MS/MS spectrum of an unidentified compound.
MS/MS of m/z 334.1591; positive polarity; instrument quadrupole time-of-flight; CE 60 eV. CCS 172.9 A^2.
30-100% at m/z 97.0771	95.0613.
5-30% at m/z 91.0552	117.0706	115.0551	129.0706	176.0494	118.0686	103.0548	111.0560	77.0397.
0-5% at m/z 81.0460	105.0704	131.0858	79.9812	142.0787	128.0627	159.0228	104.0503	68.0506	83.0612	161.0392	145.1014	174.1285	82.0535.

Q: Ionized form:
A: [M+H]+
Q: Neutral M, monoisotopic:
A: 333.1511
Q: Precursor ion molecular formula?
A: C17H24N3O2S+
Q: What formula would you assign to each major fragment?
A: 129.0706 C10H9+; 118.0686 C5H12NS+; 117.0706 C9H9+; 115.0551 C9H7+; 103.0548 C8H7+; 97.0771 C5H9N2+; 95.0613 C5H7N2+; 91.0552 C7H7+
Q: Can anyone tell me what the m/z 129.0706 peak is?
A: C10H9+
Q: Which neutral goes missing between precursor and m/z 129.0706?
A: C7H15N3O2S
Q: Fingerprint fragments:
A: 91.0552 = benzyl/tropylium, 77.0397 = phenyl
Q: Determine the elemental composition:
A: C17H23N3O2S
Q: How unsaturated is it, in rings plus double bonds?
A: 8
Q: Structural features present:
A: sulfonamide; benzene ring; pyrrolidine; pyrazole
Q: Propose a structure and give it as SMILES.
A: Cc1cnn(C)c1S(=O)(=O)N1CC(C)(C)CC1c1ccccc1
Q: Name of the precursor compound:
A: 5-[(4,4-dimethyl-2-phenylpyrrolidin-1-yl)sulfonyl]-1,4-dimethyl-1H-pyrazole
